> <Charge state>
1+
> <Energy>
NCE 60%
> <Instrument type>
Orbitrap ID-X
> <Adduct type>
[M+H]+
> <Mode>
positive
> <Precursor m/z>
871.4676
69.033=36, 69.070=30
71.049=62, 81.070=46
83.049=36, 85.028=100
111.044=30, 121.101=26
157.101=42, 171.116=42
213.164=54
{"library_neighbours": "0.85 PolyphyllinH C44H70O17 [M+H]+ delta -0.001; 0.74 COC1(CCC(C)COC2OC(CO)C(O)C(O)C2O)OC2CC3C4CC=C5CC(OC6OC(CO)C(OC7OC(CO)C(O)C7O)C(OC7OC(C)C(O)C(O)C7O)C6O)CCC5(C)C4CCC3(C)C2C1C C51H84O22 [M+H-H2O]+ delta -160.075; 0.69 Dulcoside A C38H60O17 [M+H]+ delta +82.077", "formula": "C44H70O17", "class": "Steroids and steroid derivatives", "groups": "alcohol, glycoside, steroid-type tetracycle", "smiles": "CC1CCC2(OC1)OC1CC3C4CC=C5CC(OC6OC(CO)C(OC7OCC(O)C(O)C7O)C(O)C6OC6OC(C)C(O)C(O)C6O)CCC5(C)C4CCC3(C)C1(O)C2C", "name": "17-Hydroxy sprengerinin C"}
